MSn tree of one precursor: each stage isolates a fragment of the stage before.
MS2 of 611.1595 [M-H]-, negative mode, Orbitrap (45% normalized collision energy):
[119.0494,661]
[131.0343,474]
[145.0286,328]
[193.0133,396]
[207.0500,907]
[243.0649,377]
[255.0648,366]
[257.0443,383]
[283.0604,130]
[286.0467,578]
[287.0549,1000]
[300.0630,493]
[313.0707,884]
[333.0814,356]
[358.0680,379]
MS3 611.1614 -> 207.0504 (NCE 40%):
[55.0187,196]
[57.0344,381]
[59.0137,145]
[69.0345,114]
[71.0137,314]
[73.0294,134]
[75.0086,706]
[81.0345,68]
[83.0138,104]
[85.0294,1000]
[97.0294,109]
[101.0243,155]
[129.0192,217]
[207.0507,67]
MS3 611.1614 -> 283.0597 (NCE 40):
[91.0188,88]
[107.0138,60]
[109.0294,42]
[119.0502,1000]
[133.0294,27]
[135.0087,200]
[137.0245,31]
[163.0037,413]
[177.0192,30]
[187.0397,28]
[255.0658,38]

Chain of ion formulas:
C27H31O16- -(C20H20O9)-> C7H11O7-
C27H31O16- -(C11H20O11)-> C16H11O5-
Which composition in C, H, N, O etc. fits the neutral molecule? C27H32O16. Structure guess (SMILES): O=C1C(=C(O)C=Cc2ccc(O)cc2)C(O)=C(C2OC(CO)C(O)C(O)C2O)C(=O)C1(O)C1OC(CO)C(O)C(O)C1O. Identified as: Hydroxysafflor Yellow A.
